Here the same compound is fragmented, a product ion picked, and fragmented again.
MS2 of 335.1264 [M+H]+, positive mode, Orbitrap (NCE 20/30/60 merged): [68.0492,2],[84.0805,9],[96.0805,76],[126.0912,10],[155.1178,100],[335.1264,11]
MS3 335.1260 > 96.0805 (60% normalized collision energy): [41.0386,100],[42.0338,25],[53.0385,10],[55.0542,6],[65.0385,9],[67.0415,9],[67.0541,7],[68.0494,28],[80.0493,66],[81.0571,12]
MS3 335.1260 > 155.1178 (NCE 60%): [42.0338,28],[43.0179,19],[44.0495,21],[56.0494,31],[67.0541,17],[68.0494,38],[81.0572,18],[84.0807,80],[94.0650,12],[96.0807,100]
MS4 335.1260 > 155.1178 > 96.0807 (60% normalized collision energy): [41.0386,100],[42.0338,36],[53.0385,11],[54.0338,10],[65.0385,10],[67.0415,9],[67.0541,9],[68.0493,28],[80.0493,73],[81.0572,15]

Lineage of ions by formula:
C16H20ClN4O2+ -(C10H10ClN3O2)-> C6H10N+
C16H20ClN4O2+ -(C8H5ClN2O)-> C8H15N2O+ -(C2H5NO)-> C6H10N+
Empirical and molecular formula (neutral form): C16H19ClN4O2
Structure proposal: CC(=O)NC1CCCN(Cc2nc(-c3ccc(Cl)cc3)no2)C1
